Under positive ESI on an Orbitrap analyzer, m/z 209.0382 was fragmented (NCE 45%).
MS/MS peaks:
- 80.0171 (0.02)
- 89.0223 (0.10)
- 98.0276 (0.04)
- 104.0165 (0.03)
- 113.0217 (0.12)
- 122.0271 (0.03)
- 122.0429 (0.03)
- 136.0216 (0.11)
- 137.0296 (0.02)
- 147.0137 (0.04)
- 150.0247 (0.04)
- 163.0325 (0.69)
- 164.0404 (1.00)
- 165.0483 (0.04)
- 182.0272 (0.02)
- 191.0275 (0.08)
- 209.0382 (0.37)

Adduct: [M+H]+
Formula: C9H8N2O2S
Smiles: Nc1nc2ccc(CC(=O)O)cc2s1
